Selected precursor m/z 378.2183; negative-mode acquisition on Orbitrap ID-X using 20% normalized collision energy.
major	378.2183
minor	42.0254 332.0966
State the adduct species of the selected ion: [M-H]-
Identify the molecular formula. C23H29N3O2
Identity: N-[(4-BUTOXYPHENYL)METHYL]-3-(2-ETHYL-1H-1,3-BENZODIAZOL-5-YL)PROPANAMIDE
Write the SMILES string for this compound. CCCCOc1ccc(CNC(=O)CCc2ccc3nc(CC)[nH]c3c2)cc1
